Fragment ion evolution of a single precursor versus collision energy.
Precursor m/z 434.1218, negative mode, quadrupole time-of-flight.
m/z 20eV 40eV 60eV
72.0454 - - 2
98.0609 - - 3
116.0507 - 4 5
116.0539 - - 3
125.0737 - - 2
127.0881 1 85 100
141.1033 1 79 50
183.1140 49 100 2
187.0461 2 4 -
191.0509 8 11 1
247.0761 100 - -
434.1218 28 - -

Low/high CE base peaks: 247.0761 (C9H15N2O4S-) / 127.0881 (C6H11N2O-).
adduct	[M-H]-
formula	C20H25N3O4S2
smiles	c1ccccc1Cc1nc(CS(=O)(=O)C(C)C(=O)N2CCN(C(C)=O)CC2)cs1
